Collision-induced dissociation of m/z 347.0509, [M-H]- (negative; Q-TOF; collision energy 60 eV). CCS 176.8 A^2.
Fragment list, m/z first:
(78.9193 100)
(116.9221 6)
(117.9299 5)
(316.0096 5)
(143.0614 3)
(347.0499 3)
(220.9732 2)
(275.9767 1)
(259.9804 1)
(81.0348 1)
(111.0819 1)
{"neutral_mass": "348.0586", "precursor_ion": "C15H16BrN4O-", "diagnostic_ions": "78.9193 = bromide", "formula": "C15H17BrN4O", "rdbe": "9", "smiles": "NCC1CCN(C(=O)c2[nH]nc(-c3ccccc3)c2Br)C1"}
